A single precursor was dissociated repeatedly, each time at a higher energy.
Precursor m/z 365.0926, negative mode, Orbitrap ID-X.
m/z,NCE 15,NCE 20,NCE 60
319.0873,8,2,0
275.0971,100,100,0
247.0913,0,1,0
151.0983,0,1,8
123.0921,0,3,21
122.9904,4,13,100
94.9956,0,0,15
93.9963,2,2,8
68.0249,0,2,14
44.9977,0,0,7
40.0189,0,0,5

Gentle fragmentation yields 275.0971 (C13H15N4OS-) as the main ion, while stronger fragmentation makes 122.9904 (C6H3OS-) the main ion.
{"adduct": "[M+HCOO]-", "formula": "C14H16N4O3S", "smiles": "O=C(O)c1cn(C2CCCN(C(=O)Cc3ccsc3)C2)nn1"}
